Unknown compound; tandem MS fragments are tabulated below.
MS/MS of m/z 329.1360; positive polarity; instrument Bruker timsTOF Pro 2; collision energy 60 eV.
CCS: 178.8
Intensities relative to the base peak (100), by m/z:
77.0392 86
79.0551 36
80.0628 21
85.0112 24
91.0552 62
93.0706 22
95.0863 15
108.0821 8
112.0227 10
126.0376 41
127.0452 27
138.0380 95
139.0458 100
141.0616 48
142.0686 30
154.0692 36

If [M+H]+ is correct, the neutral compound is 329.1360 - 1.0073 = 328.1287 Da.
Mass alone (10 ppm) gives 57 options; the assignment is C15H24N2O2S2, error +2.4 ppm, RDBE 5.
The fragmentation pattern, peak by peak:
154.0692 C8H12NS+, loss of C7H13NO2S
142.0686 C7H12NS+, loss of C8H13NO2S
141.0616 C7H11NS+, loss of C8H14NO2S
139.0458 C7H9NS+, loss of C8H16NO2S
138.0380 C7H8NS+, loss of C8H17NO2S
127.0452 C6H9NS+, loss of C9H16NO2S
126.0376 C6H8NS+, loss of C9H17NO2S
85.0112 C4H5S+, loss of C11H20N2O2S
79.0551 C6H7+, loss of C9H18N2O2S2
Fragment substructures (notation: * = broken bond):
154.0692 *CCc1csc(C(C)C)n1
142.0686 *Cc1csc(C(C)C)n1
141.0616 *Cc1csc(C(C)C)n1
139.0458 *Cc1csc(C(C)C)n1
Conclusion: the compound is CC(C)c1nc(CCNS(=O)(=O)CC2CC3(CC3)C2)cs1, formula C15H24N2O2S2.
